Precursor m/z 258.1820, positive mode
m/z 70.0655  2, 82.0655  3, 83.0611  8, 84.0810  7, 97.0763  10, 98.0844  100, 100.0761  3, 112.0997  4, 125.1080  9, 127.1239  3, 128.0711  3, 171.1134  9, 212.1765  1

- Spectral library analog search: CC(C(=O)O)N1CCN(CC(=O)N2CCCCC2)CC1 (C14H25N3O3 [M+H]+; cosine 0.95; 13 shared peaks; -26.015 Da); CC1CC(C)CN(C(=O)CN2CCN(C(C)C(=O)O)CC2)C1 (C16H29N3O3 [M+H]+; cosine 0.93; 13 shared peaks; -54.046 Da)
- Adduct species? [M+H]+
- Possible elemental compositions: C12H23N3O3 (+3.0 ppm), C10H20FN7 (-6.6 ppm), C12H23F4N (-7.5 ppm)
- Empirical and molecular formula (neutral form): C12H23N3O3
- Any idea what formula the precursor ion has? C12H24N3O3+
- Structural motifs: carboxylic acid; amide; tertiary amine; piperazine
- Compound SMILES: CC(C)NC(=O)CN1CCN(C(C)C(=O)O)CC1
- Which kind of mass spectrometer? Bruker timsTOF Pro 2
- Which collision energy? 40 eV
- Collision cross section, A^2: 163.2
